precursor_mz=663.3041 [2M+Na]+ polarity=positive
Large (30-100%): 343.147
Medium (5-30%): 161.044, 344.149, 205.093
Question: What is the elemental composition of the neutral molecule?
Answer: C12H19F3N6O
Question: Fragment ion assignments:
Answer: 205.093 C7H13F3N2Na+
Question: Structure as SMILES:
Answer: Cn1cnc(CNC(=O)N2CCCN(CC(F)(F)F)CC2)n1
Question: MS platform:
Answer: Bruker timsTOF Pro 2
Question: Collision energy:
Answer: 60 eV
Question: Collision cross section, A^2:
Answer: 237.4
